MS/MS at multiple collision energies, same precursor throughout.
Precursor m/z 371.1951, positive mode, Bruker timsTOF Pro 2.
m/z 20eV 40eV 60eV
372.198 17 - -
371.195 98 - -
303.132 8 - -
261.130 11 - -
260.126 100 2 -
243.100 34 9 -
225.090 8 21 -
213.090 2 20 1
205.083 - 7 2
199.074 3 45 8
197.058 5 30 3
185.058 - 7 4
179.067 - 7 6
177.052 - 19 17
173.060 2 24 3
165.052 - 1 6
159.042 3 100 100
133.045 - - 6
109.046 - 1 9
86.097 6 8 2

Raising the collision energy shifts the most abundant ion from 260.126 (C13H17F3NO+) to 159.042 (C8H6F3+).
- Which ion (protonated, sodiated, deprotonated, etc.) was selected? [M+H]+
- Label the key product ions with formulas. 260.126 C13H17F3NO+; 243.100 C13H14F3O+; 225.090 C13H12F3+; 213.090 C12H12F3+; 199.074 C11H10F3+; 197.058 C11H8F3+; 159.042 C8H6F3+
- Neutral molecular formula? C19H25F3N2O2
- Suggested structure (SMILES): CC(NC(=O)NCC1(c2cccc(C(F)(F)F)c2)CCOCC1)C1CC1
